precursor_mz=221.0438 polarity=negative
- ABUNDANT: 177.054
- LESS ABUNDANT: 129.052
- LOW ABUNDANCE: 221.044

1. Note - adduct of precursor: [M-H]-
2. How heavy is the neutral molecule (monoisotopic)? 222.0504
3. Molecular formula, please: C9H9F3O3
4. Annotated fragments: 177.054 C8H8F3O-; 129.052 C7H7F2-
5. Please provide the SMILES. C(=O)(O)c1c(C(F)(F)F)coc1C(C)C
6. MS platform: Orbitrap ID-X
7. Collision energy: NCE 15
